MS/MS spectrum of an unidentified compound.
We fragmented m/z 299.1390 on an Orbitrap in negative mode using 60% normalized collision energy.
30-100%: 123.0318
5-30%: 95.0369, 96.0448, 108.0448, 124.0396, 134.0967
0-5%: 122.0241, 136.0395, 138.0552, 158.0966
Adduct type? [M-H]-. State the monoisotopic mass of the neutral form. 300.1474. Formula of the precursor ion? C17H19N2O3-. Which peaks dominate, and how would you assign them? 158.0966 C11H12N-; 136.0395 C7H6NO2-; 134.0967 C9H12N-; 124.0396 C6H6NO2-; 123.0318 C6H5NO2-; 108.0448 C6H6NO-; 96.0448 C5H6NO-; 95.0369 C5H5NO-. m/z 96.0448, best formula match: C5H6NO-. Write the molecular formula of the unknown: C17H20N2O3. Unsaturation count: 9. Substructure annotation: amide; benzene ring; pyridine. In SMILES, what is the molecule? Cc1[nH]ccc(=O)c1OCC(=O)Nc1ccc(C(C)C)cc1.
